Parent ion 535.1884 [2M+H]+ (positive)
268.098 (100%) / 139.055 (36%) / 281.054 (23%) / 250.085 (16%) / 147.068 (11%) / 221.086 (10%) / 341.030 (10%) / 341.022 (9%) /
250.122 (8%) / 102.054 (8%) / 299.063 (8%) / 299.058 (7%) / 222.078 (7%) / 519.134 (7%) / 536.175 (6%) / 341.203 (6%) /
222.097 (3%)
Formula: C13H14FNO4
Rdbe: 7
Smiles: C(=O)(O)C1(NC(=O)Cc2ccc(OC)c(F)c2)CC1
Instrument: Bruker timsTOF Pro 2
Collision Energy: 20/40/60 eV combined
Ccs: 215.7
